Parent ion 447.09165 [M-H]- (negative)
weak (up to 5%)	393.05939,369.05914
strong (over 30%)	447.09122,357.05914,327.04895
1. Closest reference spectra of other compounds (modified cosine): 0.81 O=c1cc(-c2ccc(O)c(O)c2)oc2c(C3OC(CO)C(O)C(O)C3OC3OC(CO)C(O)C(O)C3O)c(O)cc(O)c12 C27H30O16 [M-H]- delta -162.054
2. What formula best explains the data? C21H20O11
3. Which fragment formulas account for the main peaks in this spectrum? 357.05914 C18H13O8-; 327.04895 C17H11O7-
4. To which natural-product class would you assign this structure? Shikimates and Phenylpropanoids / Flavonoids
5. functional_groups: phenol, alcohol, benzene ring
6. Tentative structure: c12oc(-c3ccc(O)c(O)c3)cc(=O)c1c(O)cc(O)c2C1OC(CO)C(O)C(O)C1O
7. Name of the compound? Orientin
8. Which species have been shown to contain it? Passiflora incarnata, Vitex polygama, Trollius chinensis, Retama sphaerocarpa and 89 more
9. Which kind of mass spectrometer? Orbitrap ID-X
10. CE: 20% (normalized)
